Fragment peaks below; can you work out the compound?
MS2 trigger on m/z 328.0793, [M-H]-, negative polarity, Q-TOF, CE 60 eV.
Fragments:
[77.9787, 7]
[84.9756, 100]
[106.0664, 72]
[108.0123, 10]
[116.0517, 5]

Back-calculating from [M-H]-, 328.0793 + 1.0073 yields a neutral mass of 329.0866 Da.
Candidates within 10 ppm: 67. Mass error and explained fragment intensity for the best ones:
C13H19N3O3S2 -0.6 ppm, 100%
C10H17F2N3O5S +2.7 ppm, 100%
C15H20ClNO3S +4.1 ppm, 100%
C10H20FN3O4S2 -4.1 ppm, 100%
Rather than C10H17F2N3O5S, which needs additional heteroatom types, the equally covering C13H19N3O3S2 is selected (-0.6 ppm, RDBE 6).
Working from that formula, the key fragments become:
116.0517 C8H6N-, loss of C5H12N2O3S2
108.0123 C2H6NO2S-, loss of C11H12N2OS
106.0664 C7H8N-, loss of C6H10N2O3S2
84.9756 C3HOS-, loss of C10H17N3O2S
77.9787 CH2O2S-, loss of C12H16N3OS
For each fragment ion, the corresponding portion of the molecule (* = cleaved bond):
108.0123 *S(=O)(=O)N(C)C
106.0664 *Nc1ccccc1C
The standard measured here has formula C13H19N3O3S2 and structure Cc1ccccc1NC(=O)C1CSCN1S(=O)(=O)N(C)C.
